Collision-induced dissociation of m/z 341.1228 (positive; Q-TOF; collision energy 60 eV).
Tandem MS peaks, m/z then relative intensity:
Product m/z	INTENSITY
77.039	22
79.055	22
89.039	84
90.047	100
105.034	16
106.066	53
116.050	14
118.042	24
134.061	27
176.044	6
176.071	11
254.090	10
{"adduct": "[M+H]+", "neutral_mass": "340.1147", "precursor_ion": "C15H16F3N4O2+", "fragments": "254.090 C12H11F3N3+; 176.071 C10H10NO2+; 176.044 C6H5F3N3+; 134.061 C8H8NO+; 106.066 C7H8N+; 89.039 C7H5+; 79.055 C6H7+; 77.039 C6H5+", "diagnostic_ions": "77.039 = phenyl", "formula": "C15H15F3N4O2", "rdbe": "9", "groups": "amide; benzene ring; pyrazole; trifluoromethyl", "smiles": "CC(=O)NCc1ccc(C(=O)Nc2cc(C(F)(F)F)n(C)n2)cc1", "name": "4-(acetamidomethyl)-N-[1-methyl-5-(trifluoromethyl)-1H-pyrazol-3-yl]benzamide"}
